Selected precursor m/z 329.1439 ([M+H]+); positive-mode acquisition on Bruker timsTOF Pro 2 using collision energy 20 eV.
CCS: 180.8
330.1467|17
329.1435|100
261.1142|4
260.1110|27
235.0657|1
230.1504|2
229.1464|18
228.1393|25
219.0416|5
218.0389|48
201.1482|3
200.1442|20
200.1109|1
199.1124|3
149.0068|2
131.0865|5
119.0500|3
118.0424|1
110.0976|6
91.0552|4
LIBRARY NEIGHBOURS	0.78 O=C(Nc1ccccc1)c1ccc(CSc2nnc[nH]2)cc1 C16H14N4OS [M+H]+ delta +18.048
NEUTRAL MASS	328.1358
FORMULA	C17H20N4OS
DIAGNOSTIC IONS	91.0552 = benzyl/tropylium
GROUPS	amide; thioether; benzene ring; pyrrolidine
SMILES	O=C(c1ccc(CSc2nnc[nH]2)cc1)N1CCCC1C1CC1
